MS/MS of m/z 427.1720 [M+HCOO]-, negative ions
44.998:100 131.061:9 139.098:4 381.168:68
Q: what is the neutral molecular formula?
C19H22N6O3
Ring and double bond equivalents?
12
Annotation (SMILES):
Cn1c(N2CCC(NC(=O)Cc3cn4ccccc4n3)C2)cc(=O)n(C)c1=O
Instrument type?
Orbitrap ID-X
Energy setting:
stepped or merged NCE 15/20/60
